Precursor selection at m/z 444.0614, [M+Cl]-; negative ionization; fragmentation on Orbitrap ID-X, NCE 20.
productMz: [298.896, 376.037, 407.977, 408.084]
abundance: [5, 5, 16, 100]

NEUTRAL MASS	409.0919
FORMULA	C21H19N3O2S2
FRAGMENTS	408.084 C21H18N3O2S2-
RDBE	14
SMILES	CC(C)N1C(=O)c2cccnc2Sc2cc(NC(=O)Cc3ccsc3)ccc21
NAME	N-(6-isopropyl-5-oxo-5,6-dihydropyrido[2,3-b][1,5]benzothiazepin-9-yl)-2-(3-thienyl)acetamide
